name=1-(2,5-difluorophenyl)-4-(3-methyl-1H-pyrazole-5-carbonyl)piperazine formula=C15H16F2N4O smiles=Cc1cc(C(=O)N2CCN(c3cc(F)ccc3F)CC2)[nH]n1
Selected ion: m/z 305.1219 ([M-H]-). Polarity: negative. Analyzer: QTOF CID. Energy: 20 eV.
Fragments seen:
mass=305.123 int=58 annotation=C15H15F2N4O- | mass=230.075 int=7 | mass=216.058 int=100
mass=197.052 int=19 | mass=150.066 int=9 annotation=C7H8N3O- | mass=128.035 int=4
mass=128.031 int=11 annotation=C6H4F2N- | mass=107.061 int=6
CCS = 175.1
